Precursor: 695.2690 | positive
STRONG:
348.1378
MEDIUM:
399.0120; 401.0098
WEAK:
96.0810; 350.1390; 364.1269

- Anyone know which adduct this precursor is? [2M+H]+
- Neutral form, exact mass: 347.1304
- Identify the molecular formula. C17H21N3O3S
- Canonical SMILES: Cc1ccc(NC(=O)c2ccc(C)n2C)cc1S(=O)(=O)NC1CC1
- Name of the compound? N-[3-(cyclopropylsulfamoyl)-4-methylphenyl]-1,5-dimethyl-1H-pyrrole-2-carboxamide
- MS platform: Bruker timsTOF Pro 2
- CE: 20 eV
- Collision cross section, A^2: 248.8
